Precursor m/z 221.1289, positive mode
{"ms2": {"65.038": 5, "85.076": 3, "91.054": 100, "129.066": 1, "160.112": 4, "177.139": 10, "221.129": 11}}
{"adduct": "[M+H]+", "formula": "C12H16N2O2", "precursor_ion": "C12H17N2O2+", "diagnostic_ions": "91.054 = benzyl/tropylium", "smiles": "NC1CCN(C(=O)OCc2ccccc2)C1", "instrument": "Orbitrap ID-X", "collision_energy": "merged NCE 15/20/60"}
